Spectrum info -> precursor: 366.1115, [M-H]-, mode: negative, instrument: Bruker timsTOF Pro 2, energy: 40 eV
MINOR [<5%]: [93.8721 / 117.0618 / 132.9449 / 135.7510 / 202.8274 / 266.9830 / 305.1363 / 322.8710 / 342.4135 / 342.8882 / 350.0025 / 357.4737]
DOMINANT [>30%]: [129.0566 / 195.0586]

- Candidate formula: C18H22ClNO5
- Propose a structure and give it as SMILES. C1C(CC(=O)O)OCCN1C(=O)C1(c2ccccc2Cl)CCOCC1
